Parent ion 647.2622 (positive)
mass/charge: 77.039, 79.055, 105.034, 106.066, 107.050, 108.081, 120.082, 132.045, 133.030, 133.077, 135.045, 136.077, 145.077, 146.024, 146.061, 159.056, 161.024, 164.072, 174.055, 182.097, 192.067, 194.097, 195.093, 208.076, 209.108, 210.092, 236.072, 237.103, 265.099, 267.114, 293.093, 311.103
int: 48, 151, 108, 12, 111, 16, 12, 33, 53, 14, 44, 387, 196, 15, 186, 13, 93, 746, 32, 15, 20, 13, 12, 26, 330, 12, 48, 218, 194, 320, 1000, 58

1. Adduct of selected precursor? [2M+H]+
2. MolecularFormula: C18H17N3O3
3. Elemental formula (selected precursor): C36H35N6O6+
4. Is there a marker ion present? 105.034 = benzoyl
5. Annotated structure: CNC(=O)c1cccc(OCc2nc(-c3cccc(C)c3)no2)c1
6. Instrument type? Bruker timsTOF Pro 2
7. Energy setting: 60 eV
8. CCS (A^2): 238.6
